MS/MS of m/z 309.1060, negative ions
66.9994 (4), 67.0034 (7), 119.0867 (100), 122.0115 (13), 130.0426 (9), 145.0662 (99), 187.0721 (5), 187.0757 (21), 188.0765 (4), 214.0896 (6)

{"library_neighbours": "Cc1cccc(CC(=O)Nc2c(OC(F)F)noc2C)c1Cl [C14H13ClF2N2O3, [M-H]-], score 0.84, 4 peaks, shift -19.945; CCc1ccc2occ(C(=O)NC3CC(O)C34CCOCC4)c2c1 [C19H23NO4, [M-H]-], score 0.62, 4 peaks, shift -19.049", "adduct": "[M-H]-", "candidate_formulas": "C15H16F2N2O3 (+1.2 ppm), C19H19O2P (+3.3 ppm), C10H17ClF2N6O (+4.0 ppm), C10H16F6N2O2 (+5.4 ppm), C12H20F2N2O3S (-9.7 ppm); 45 CHNOPSFCl formulas within 10 ppm", "formula": "C15H16F2N2O3", "smiles": "Cc1ccc(C)c(CC(=O)Nc2c(OC(F)F)noc2C)c1", "instrument": "Bruker timsTOF Pro 2", "collision_energy": "40 eV", "ccs": "167.3"}
